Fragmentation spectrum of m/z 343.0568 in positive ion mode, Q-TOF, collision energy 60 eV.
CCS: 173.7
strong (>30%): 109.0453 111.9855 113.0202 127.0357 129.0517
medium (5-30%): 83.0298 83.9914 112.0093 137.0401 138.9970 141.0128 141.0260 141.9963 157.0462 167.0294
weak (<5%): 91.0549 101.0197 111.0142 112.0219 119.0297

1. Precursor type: [M+H]+
2. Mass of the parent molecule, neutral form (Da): 342.0486
3. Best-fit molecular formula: C14H12F2N2O4S
4. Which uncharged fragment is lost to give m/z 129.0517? C7H6N2O4S
5. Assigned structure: c1(C(=O)O)csc(CNC(=O)C(C)Oc2ccc(F)c(F)c2)n1
